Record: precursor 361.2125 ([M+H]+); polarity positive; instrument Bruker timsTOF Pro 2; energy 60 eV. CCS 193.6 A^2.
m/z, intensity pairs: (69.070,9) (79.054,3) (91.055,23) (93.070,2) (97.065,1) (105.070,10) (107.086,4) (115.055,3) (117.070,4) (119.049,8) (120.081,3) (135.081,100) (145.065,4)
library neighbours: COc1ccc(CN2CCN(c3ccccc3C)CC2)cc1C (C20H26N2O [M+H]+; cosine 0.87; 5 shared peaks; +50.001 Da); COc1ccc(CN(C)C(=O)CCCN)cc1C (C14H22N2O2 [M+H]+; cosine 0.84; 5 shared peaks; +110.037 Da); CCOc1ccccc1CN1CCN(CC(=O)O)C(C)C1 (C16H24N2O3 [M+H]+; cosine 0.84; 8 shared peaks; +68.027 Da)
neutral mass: 360.2049
formula: C20H28N2O4
smiles: COC(=O)CC(NC(=O)C(C)NC(=O)C1CCCC1)c1ccc(C)cc1
